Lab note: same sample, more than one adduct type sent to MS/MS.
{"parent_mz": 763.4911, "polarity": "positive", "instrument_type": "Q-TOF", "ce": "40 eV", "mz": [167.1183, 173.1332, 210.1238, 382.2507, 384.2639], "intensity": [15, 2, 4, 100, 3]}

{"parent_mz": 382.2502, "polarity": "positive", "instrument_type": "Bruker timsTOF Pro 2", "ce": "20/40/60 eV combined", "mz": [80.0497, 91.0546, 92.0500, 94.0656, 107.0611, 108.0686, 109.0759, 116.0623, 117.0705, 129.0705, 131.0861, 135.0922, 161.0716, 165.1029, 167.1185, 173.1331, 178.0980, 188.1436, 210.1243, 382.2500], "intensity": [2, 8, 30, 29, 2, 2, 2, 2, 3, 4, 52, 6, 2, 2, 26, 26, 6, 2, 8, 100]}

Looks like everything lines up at 381.2419 from 763.4911 as [2M+H]+, 381.2429 from 382.2502 as [M+H]+ neutral.
FORMULA: C23H31N3O2
FRAGMENTS: from the [M+H]+ precursor, 173.1331 C13H17+; 167.1185 C9H15N2O+; 131.0861 C10H11+; 94.0656 C6H8N+; 92.0500 C6H6N+
SMILES: COCCN(Cc1cccnc1)C(=O)NC1CCCc2ccc(C(C)C)cc21
NAME: 3-(2-methoxyethyl)-1-[(1R)-7-(propan-2-yl)-1,2,3,4-tetrahydronaphthalen-1-yl]-3-[(pyridin-3-yl)methyl]urea
